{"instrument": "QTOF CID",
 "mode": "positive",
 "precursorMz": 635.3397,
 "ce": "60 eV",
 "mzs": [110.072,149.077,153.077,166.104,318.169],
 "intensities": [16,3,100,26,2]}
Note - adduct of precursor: [2M+H]+. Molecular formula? C16H20FN5O. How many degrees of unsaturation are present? 9. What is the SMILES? CC(NC(=O)N1CCC(c2cccc(F)c2)C1)c1nncn1C.
